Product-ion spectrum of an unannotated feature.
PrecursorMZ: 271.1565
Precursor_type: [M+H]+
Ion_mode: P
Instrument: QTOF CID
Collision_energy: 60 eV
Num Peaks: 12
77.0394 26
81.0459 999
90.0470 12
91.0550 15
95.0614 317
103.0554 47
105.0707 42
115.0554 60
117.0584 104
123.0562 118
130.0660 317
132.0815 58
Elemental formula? C15H18N4O
Please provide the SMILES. NC1CN(C(=O)CCc2ncc[nH]2)Cc2ccccc21
